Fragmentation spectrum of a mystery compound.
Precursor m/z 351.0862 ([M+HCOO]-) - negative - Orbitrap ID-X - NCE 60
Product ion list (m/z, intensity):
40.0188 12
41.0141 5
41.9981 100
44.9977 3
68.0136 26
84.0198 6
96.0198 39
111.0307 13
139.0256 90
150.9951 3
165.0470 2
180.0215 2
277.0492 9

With [M+HCOO]- as the ion type, we get M = 351.0862 - 44.9982 = 306.0880.
34 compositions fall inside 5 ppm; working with C14H15ClN4O2 (-1.2 ppm; RDBE 9).
Key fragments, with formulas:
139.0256 C4H3N4O2-, loss of C11H13ClO2
111.0307 C3H3N4O-, loss of C12H13ClO3
96.0198 C3H2N3O-, loss of C12H14ClNO3
41.9981 CNO-, loss of C14H16ClN3O3; cyanate
40.0188 C2H2N-, loss of C13H14ClN3O4
Fragment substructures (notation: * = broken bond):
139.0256 *C(=O)NCc1n[nH]c(=O)[nH]1
111.0307 *NCc1n[nH]c(=O)[nH]1
96.0198 *Cc1n[nH]c(=O)[nH]1
So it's O=C(NCc1n[nH]c(=O)[nH]1)C1(c2cccc(Cl)c2)CCC1, which fits C14H15ClN4O2.
